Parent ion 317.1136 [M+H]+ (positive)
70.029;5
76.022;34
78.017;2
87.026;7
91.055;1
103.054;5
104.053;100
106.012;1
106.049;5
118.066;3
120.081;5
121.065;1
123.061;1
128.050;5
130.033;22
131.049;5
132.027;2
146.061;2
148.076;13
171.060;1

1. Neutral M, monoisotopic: 316.1057
2. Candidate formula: C14H18F2N2O2S
3. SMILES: O=C(NCCc1ccccc1OC(F)F)N1CCSCC1
4. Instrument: Bruker timsTOF Pro 2
5. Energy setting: 40 eV
6. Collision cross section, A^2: 166.6
